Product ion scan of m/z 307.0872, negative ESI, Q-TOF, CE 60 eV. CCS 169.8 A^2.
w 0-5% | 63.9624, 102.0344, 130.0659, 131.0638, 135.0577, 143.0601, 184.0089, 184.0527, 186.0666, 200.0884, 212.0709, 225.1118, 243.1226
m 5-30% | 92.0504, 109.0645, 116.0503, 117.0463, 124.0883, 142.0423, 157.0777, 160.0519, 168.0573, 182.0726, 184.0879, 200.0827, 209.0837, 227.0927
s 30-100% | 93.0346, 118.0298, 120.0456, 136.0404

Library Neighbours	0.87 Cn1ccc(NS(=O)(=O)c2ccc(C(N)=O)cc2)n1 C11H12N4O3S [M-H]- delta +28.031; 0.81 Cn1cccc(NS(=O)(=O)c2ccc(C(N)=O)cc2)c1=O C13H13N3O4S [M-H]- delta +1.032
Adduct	[M-H]-
Formula	C13H16N4O3S
Smiles	Cc1nn(C)c(NS(=O)(=O)c2ccc(C(N)=O)cc2)c1C
